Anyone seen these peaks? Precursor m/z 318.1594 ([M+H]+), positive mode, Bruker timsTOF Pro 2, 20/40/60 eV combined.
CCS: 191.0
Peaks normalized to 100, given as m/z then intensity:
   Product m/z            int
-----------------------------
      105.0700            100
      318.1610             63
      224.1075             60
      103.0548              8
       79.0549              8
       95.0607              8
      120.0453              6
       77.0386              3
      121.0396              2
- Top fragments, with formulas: 224.1075 C15H14NO+; 105.0700 C8H9+; 103.0548 C8H7+
- Write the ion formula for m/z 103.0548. C8H7+
- So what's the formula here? C20H19N3O
- What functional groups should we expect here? amide, aniline nitrogen, benzene ring, pyridine
- What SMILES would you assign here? Cc1ccccc1CNc1ccc(C(=O)Nc2cccnc2)cc1
